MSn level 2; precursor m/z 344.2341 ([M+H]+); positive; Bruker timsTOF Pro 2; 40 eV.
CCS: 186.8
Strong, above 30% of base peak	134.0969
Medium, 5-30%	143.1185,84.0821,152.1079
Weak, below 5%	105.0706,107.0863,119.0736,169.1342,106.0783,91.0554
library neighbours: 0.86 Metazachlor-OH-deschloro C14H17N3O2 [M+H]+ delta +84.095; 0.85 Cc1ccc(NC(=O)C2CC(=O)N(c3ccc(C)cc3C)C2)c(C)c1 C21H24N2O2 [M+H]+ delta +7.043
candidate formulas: C12H31ClFN7O (+1.6 ppm), C20H29N3O2 (+2.5 ppm), C14H31F2N3O4 (-4.2 ppm); 20 CHNOPSFCl formulas within 10 ppm
formula: C20H29N3O2
rdbe: 8
smiles: Cc1cc(C)cc(NCCC(=O)NC2CCN(C(=O)C3CC3)CC2)c1
name: N-(1-cyclopropanecarbonylpiperidin-4-yl)-3-[(3,5-dimethylphenyl)amino]propanamide
